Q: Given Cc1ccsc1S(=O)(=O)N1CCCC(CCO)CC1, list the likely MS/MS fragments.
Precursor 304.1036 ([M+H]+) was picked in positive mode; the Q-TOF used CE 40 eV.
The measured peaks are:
dominant (over 30%)	160.9729	113.0063	112.1122
intermediate (5 to 30%)	128.1074	125.1192	124.1123	110.0967	98.0970	97.0112	96.0812	95.0855	85.0110	84.0812	83.0741	81.0705	70.0661
minor (up to 5%)	142.1228	126.1279	97.0885	82.0661
